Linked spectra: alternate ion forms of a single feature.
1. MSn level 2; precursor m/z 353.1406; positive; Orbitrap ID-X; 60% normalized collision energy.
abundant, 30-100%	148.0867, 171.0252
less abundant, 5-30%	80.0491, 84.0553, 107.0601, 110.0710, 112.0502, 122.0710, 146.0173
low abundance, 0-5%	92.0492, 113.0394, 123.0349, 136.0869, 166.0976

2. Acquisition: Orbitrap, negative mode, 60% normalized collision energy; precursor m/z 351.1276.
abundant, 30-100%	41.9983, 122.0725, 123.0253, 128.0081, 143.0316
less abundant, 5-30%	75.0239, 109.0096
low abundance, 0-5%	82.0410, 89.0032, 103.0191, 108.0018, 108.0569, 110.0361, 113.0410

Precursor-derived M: 352.1333 from 353.1406 as [M+H]+; 352.1349 from 351.1276 as [M-H]-.
Question: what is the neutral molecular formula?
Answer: C16H18F2N4O3
Question: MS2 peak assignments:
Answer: from the [M-H]- precursor, 143.0316 C7H5F2O-; 128.0081 C6H2F2O-; 123.0253 C7H4FO-; 122.0725 C6H8N3-; 41.9983 CNO-
Question: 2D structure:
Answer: n1c(C2CCC(CNC(=O)c3c(F)ccc(OC)c3F)O2)n[nH]c1C
